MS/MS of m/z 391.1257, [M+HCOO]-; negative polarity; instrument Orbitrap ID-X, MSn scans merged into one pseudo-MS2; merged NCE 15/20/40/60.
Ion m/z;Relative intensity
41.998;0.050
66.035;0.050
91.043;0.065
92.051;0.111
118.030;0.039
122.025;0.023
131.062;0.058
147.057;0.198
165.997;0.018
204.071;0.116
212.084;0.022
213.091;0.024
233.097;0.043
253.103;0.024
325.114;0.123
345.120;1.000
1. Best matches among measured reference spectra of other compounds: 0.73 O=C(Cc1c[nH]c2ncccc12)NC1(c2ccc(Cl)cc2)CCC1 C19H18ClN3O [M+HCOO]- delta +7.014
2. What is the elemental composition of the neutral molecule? C14H20F2N4O2S
3. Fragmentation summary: 345.120 C14H19F2N4O2S-, 325.114 C14H18FN4O2S-, 147.057 C8H7N2O-
4. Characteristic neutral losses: CH2O2 (formic acid from the adduct) to 345.120
5. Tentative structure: O=S(=NC)(c1ccc(NC(=O)N2CCC(F)(F)C2)cc1)N(C)C
6. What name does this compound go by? 3,3-difluoro-N-[4-(trimethyl-S-aminosulfonimidoyl)phenyl]pyrrolidine-1-carboxamide
